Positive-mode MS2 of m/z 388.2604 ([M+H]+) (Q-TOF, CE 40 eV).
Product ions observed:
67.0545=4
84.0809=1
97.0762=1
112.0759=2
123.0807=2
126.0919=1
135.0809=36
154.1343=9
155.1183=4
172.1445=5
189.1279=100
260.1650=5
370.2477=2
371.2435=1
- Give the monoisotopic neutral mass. 387.2522
- Annotated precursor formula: C22H34N3O3+
- Identify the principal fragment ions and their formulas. 189.1279 C13H17O+; 154.1343 C8H16N3+; 135.0809 C9H11O+
- The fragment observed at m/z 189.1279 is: C13H17O+
- Neutral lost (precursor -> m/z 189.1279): C9H17N3O2
- What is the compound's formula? C22H33N3O3
- How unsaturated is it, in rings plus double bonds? 8
- Identify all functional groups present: amide; methoxy; primary amine; benzene ring; piperidine
- Connectivity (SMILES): COc1cc(C2(C(=O)N3CCCC(C(=O)NCCN)C3)CCCC2)ccc1C
- State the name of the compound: N-(2-aminoethyl)-1-[1-(3-methoxy-4-methylphenyl)cyclopentanecarbonyl]piperidine-3-carboxamide
